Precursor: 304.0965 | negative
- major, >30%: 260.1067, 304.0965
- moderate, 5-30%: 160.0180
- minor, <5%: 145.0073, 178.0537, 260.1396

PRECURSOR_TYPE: [M-H]-. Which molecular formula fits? C11H19N3O5S. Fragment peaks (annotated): 260.1067 C10H18N3O3S-, 160.0180 C4H6N3O2S-, 145.0073 C4H5N2O2S-. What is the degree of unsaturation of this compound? 4. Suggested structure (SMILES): CC(C)C(C)(O)CNS(=O)(=O)c1cnn(CC(=O)O)c1. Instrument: Orbitrap ID-X. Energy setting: 20% (normalized).
